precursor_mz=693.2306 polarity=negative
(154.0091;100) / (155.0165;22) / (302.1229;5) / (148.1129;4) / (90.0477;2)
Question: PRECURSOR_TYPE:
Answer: [2M-H]-
Question: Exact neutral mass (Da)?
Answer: 347.1191
Question: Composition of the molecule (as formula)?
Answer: C18H21NO4S
Question: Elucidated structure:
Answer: CC(C)c1ccc(N(C)S(=O)(=O)c2cccc(CC(=O)O)c2)cc1
Question: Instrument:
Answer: Bruker timsTOF Pro 2
Question: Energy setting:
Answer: 60 eV
Question: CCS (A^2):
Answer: 249.1
